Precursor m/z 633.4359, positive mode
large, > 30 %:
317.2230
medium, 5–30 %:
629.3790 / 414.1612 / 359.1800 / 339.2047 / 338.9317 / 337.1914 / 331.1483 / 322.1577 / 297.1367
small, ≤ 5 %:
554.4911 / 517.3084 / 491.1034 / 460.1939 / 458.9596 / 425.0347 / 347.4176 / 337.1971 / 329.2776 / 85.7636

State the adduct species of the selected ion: [2M+H]+
Formula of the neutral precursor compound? C19H28N2O2
Interpreted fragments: 317.2230 C19H29N2O2+
Instrument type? Bruker timsTOF Pro 2
CE: 20 eV
Collision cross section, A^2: 246.0
